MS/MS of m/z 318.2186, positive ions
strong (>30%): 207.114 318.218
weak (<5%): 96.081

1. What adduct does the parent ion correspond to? [M+H]+
2. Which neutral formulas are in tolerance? C16H32NO3P (-2.1 ppm), C18H27N3O2 (+3.1 ppm), C11H24FN9O (+8.0 ppm), C15H28F5N (-9.0 ppm); 13 CHNOPSFCl formulas within 10 ppm
3. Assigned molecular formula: C18H27N3O2
4. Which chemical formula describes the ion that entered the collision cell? C18H28N3O2+
5. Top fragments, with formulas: 207.114 C11H15N2O2+
6. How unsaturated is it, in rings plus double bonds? 7
7. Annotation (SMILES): CCn1ccnc1C1OCCCC1C(=O)N1CCC(C)=C(C)C1
8. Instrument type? Bruker timsTOF Pro 2
9. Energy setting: 20 eV
10. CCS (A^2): 176.2
